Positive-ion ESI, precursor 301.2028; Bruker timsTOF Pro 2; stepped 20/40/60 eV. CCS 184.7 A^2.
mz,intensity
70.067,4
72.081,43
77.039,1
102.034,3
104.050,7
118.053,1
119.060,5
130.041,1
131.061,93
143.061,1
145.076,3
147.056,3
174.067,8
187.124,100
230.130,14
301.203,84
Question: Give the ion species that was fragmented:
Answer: [M+H]+
Question: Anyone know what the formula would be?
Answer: C17H24N4O
Question: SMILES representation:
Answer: CC(c1nc(-c2ccc(N3CCCCC3)cc2)no1)N(C)C
